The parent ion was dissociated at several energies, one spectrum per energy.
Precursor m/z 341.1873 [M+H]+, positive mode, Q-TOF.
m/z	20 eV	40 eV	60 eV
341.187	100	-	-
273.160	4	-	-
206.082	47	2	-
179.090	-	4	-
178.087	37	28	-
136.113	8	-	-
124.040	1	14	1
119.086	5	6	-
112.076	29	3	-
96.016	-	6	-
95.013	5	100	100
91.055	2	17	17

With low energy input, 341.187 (C20H25N2O3+) is the prominent product ion; with high energy input, 95.013 (C5H3O2+) is.
Peak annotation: 206.082 C11H12NO3+, 178.087 C10H12NO2+, 124.040 C6H6NO2+, 112.076 C6H10NO+, 95.013 C5H3O2+, 91.055 C7H7+
MolecularFormula: C20H24N2O3
2D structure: CC(CNC(=O)C1CCN(C(=O)c2ccco2)CC1)c1ccccc1
